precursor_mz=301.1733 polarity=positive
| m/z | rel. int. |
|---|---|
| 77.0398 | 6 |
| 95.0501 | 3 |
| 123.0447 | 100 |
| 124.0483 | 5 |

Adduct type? [M+H]+
neutral_monoisotopic_mass: 300.1649
Formula: C15H22F2N2O2
Label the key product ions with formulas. 123.0447 C7H7O2+
Identity: 1-(2,2-difluoroethyl)-4-(3,4-dimethylfuran-2-carbonyl)-2-ethylpiperazine
Molecular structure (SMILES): Cc1coc(C(=O)N2CCN(CC(F)F)C(CC)C2)c1C
Which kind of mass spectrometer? Bruker timsTOF Pro 2
Energy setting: 60 eV
Collision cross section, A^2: 170.6
